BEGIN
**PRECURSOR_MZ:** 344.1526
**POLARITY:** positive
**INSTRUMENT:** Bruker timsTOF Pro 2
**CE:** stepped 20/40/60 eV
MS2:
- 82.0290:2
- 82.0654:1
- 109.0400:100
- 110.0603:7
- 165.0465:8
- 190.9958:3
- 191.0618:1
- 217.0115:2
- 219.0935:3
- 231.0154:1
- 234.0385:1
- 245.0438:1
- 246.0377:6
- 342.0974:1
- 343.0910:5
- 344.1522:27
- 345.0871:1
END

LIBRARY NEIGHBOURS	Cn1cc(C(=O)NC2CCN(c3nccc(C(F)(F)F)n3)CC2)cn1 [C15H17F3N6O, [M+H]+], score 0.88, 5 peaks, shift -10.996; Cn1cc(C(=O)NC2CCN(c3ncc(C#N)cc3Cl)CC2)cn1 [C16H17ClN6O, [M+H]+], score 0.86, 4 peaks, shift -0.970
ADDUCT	[M+H]+
NEUTRAL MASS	343.1445
FORMULA	C17H18FN5O2
FRAGMENTS	165.0465 C8H6FN2O+, 110.0603 C6H8NO+, 109.0400 C5H5N2O+
GROUPS	amide; benzene ring; piperidine; pyrazole; aryl fluoride
SMILES	Cn1cc(C(=O)NC2CCN(c3nc4c(F)cccc4o3)CC2)cn1
